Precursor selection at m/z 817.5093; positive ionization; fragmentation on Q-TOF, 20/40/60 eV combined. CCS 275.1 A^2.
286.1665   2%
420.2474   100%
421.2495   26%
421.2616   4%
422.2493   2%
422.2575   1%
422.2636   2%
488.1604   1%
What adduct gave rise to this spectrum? [2M+Na]+
What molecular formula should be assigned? C21H31N7O
Which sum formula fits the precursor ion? C42H62N14NaO2+
Proposed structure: Cc1nc(C(=O)N(C)C)nc(N2CCC(NCc3cc(C4CCC4)[nH]n3)C2)c1C
